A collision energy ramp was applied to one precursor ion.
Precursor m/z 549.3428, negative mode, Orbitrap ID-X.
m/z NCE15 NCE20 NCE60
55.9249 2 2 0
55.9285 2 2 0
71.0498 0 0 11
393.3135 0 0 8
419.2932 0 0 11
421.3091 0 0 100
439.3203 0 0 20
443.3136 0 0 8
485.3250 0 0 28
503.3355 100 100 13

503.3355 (C30H47O6-) rules the low-energy spectrum, and 421.3091 (C29H41O2-) rules the high-energy one.
Adduct: [M+HCOO]-
Formula: C30H48O6
Smiles: CC1CCC2(C(=O)O)CCC3(C)C(=CCC4C5(C)C(O)C(O)C(O)C(C)(C)C5CCC43C)C2C1(C)O
Main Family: Rosaceae
